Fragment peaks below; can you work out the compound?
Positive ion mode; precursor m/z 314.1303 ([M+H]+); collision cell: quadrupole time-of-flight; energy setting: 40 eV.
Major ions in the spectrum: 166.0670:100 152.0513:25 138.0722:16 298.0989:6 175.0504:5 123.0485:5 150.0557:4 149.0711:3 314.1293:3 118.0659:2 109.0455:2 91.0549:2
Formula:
C17H16FN3O2
Propose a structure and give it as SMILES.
Cc1nc2ccc(NC(=O)c3ccc(N(C)C)c(F)c3)cc2o1
Name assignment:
4-(dimethylamino)-3-fluoro-N-(2-methyl-1,3-benzoxazol-6-yl)benzamide
